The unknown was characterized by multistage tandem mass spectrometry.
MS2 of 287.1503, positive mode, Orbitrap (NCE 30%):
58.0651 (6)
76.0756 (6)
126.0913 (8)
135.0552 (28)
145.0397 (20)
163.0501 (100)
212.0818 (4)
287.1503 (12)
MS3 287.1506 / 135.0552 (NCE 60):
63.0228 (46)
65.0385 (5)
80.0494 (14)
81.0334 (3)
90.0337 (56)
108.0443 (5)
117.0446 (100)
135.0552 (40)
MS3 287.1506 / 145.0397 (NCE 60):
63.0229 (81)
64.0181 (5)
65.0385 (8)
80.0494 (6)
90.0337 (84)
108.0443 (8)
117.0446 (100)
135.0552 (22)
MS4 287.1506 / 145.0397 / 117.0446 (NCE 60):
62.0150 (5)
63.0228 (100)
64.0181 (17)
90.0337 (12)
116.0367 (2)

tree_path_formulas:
C15H19N4O2+, minus C8H12N2O gives C7H7N2O+
C15H19N4O2+, minus C7H14N2O gives C8H5N2O+, minus CO gives C7H5N2+
{"adduct": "[M+H]+", "formula": "C15H18N4O2", "smiles": "CN1CCOC2CN(C(=O)c3ccc4cc[nH]c4n3)CC21"}
